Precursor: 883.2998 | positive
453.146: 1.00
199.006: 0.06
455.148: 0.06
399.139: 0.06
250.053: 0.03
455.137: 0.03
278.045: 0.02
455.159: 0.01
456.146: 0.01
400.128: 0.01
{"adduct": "[2M+Na]+", "neutral_mass": "430.1562", "formula": "C22H26N2O5S", "smiles": "COC(=O)c1ccccc1S(=O)(=O)N1CCC(C(=O)Nc2cc(C)ccc2C)CC1", "instrument": "Bruker timsTOF Pro 2", "collision_energy": "60 eV", "ccs": "290.2"}
